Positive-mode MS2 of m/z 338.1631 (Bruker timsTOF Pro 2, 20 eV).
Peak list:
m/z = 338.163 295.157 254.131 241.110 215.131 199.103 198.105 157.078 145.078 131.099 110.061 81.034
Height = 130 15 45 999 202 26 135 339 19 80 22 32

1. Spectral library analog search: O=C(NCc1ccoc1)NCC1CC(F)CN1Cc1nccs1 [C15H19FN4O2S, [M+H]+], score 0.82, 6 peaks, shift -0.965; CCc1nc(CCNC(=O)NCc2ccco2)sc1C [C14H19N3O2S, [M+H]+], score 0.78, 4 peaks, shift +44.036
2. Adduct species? [M+H]+
3. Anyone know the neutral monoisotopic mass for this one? 337.1550
4. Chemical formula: C15H20FN5O3
5. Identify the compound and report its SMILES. Cc1nc(CN2CC(F)CC2CNC(=O)NCc2ccco2)no1
